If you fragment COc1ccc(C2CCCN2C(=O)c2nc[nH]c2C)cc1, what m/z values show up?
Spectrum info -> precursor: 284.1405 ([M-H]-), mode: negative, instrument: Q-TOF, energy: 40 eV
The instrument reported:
<peaks>
80.038 (7) "C4H4N2-"
81.046 (5) "C4H5N2-"
108.033 (14) "C5H4N2O-"
118.029 (11)
132.045 (5) "C8H6NO-"
150.066 (3) "C7H8N3O-"
158.061 (3) "C10H8NO-"
160.077 (100) "C10H10NO-"
197.071 (4) "C12H9N2O-"
198.080 (4) "C12H10N2O-"
240.078 (3) "C13H10N3O2-"
284.141 (6) "C16H18N3O2-"
</peaks>
CCS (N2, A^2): 175.3
